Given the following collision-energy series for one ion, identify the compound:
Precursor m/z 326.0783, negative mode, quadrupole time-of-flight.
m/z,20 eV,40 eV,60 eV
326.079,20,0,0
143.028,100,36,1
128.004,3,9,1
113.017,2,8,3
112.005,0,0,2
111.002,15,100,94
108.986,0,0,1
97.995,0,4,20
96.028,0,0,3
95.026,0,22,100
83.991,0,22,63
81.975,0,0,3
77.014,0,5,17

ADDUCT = [M-H]-
FORMULA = C14H15F2N3O2S
SMILES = COCc1csc(NC(=O)NCCc2ccc(F)c(F)c2)n1
